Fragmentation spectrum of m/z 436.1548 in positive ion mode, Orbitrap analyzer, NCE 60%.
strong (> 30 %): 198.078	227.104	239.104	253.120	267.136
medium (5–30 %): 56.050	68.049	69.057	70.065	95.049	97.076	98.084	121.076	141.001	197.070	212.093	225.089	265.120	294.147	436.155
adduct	[M+H]+
formula	C21H21N7O2S
smiles	O=S(=O)(c1ccccc1)N1CCCN(c2ccc3nnc(-c4cccnc4)n3n2)CC1
